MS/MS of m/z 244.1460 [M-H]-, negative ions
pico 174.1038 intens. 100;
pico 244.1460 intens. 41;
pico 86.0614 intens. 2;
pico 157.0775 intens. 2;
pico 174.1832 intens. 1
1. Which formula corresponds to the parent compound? C14H19N3O
2. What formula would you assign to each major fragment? 174.1038 C10H12N3-
3. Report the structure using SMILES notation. CCCC(=O)NCCCc1nc2ccccc2[nH]1
4. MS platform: Bruker timsTOF Pro 2
5. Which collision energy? 20 eV
6. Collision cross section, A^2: 158.5
